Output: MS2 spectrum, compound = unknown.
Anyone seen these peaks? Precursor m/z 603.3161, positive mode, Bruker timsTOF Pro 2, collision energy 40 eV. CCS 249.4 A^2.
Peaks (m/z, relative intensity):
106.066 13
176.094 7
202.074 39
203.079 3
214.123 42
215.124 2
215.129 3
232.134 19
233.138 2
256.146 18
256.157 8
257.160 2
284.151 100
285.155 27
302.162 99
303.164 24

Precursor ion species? [2M+H]+
Which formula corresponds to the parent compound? C15H19N5O2
Functional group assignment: amide; alcohol; benzene ring
Annotated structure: O=C(Nc1ccc(Cc2nnn[nH]2)cc1)C1(O)CCCCC1
